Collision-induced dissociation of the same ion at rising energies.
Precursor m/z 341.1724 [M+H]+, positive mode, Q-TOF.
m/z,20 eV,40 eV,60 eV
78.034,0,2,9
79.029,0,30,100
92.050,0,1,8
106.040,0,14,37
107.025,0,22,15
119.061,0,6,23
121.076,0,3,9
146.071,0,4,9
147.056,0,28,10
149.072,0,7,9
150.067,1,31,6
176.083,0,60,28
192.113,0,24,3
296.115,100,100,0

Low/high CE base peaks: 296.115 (C15H14N5O2+) / 79.029 (C4H3N2+).
Question: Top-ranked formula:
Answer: C17H20N6O2
Question: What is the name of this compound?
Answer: N-ethyl-6-[4-(pyrazine-2-carbonyl)piperazin-1-yl]pyridine-3-carboxamide
Question: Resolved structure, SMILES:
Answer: CCNC(=O)c1ccc(N2CCN(C(=O)c3cnccn3)CC2)nc1
